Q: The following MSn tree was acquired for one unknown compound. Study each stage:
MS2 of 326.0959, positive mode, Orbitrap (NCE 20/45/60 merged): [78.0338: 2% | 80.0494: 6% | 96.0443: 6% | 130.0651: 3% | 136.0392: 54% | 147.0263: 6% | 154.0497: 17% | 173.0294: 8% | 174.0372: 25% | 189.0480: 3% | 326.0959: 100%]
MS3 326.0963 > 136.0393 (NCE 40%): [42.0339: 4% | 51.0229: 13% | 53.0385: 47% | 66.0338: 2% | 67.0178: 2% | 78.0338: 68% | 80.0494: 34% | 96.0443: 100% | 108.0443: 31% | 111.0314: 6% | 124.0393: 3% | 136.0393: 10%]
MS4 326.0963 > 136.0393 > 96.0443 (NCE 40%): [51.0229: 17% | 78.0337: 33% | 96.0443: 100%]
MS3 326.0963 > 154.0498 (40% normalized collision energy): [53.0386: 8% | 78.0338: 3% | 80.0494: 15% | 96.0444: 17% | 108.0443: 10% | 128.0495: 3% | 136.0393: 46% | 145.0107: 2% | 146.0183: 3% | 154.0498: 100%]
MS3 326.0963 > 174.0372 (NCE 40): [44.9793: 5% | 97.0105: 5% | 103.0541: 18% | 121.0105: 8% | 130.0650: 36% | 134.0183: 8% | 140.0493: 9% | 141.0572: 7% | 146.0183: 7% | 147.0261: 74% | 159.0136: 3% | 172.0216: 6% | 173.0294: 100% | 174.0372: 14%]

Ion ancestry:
C17H16N3O2S+ -(C10H10N2S)-> C7H6NO2+ -(C2O)-> C5H6NO+
C17H16N3O2S+ -(C7H8N2O2)-> C10H8NS+
- Which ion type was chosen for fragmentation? [M+H]+
- Chemical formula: C17H15N3O2S
- Structure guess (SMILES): COc1ncccc1C(=O)NCc1cncc(-c2ccsc2)c1
